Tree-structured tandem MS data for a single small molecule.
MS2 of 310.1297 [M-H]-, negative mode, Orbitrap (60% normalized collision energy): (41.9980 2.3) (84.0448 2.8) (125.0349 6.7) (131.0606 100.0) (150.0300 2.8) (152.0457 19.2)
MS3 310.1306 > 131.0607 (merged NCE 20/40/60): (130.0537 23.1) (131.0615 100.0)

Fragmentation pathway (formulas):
C16H16N5O2- -(C8H9N3O2)-> C8H7N2-
1. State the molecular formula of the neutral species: C16H17N5O2
2. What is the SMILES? Cc1nc2ccccc2n1C1CN(c2cc(=O)n(C)c(=O)[nH]2)C1
